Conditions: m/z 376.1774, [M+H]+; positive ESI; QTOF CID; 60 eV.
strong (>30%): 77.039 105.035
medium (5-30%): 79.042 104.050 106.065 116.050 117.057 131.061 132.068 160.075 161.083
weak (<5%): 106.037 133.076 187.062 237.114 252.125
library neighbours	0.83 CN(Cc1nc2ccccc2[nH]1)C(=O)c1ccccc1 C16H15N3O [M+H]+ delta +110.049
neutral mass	375.1695
formula	C21H21N5O2
diagnostic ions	105.035 = benzoyl; 77.039 = phenyl
name	1-benzoyl-N-[3-(pyridin-4-yl)-1H-pyrazol-5-yl]piperidine-4-carboxamide
smiles	O=C(Nc1cc(-c2ccncc2)n[nH]1)C1CCN(C(=O)c2ccccc2)CC1
